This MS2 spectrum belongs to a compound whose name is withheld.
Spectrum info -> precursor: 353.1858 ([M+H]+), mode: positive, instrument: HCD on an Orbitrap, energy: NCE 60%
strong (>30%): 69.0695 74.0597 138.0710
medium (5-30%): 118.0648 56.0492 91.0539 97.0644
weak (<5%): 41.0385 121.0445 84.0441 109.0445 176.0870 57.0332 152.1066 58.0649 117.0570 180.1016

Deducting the [M+H]+ adduct from the precursor gives 353.1858 - 1.0073 = 352.1785 Da.
Note: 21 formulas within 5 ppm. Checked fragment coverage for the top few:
C12H26FN6O3P -0.8 ppm, 88%
C18H25FN2O4 -3.7 ppm, 100%
C14H21FN8O2 +3.9 ppm, 100%
Fragments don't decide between C18H25FN2O4 and C14H21FN8O2 here. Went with C18H25FN2O4 (-3.7 ppm, RDBE 7).
Major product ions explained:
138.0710 C8H9FN+, loss of C10H17NO4
118.0648 C8H8N+, loss of C10H18FNO4
74.0597 C3H8NO+, loss of C15H18FNO3
69.0695 C5H9+, loss of C13H17FN2O4
56.0492 C3H6N+, loss of C15H20FNO4
Product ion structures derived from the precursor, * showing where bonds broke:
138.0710 *NCC(*)c1ccccc1F
74.0597 *NC(*)C(C)O
69.0695 *C1CCCC1
Formula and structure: C18H25FN2O4; CC(O)C(NC(=O)C1CCCC1)C(=O)NCC(O)c1ccccc1F
Isomers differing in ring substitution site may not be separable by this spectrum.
